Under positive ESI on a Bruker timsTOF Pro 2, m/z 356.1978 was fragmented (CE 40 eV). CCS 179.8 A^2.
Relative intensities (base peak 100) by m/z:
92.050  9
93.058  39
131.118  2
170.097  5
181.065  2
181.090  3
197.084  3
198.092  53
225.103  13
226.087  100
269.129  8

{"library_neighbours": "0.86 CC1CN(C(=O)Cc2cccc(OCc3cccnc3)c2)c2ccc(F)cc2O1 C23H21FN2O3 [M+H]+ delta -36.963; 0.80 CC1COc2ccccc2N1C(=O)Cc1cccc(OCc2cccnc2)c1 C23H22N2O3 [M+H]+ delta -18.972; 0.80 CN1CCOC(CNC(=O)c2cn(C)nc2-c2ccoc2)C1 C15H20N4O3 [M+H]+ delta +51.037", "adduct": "[M+H]+", "neutral_mass": "355.1896", "formula": "C20H25N3O3", "fragments": "269.129 C16H17N2O2+, 226.087 C14H12NO2+, 225.103 C14H13N2O+, 198.092 C13H12NO+, 170.097 C12H12N+, 93.058 C6H7N+, 92.050 C6H6N+", "name": "N-ethyl-N-methyl-2-(2-{3-[(pyridin-3-yl)methoxy]phenyl}acetamido)propanamide", "smiles": "C(=O)(Cc1cccc(OCc2cccnc2)c1)NC(C)C(=O)N(C)CC"}
